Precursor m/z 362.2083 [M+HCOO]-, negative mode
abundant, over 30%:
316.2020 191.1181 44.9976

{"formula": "C18H27N3O2", "precursor_ion": "C19H28N3O4-", "fragments": "316.2020 C18H26N3O2-; 191.1181 C11H15N2O-", "groups": "amide; urea; benzene ring", "smiles": "CCCCNC(=O)c1cccc(NC(=O)NC2CCCCC2)c1", "instrument": "Orbitrap ID-X", "collision_energy": "NCE 20%"}
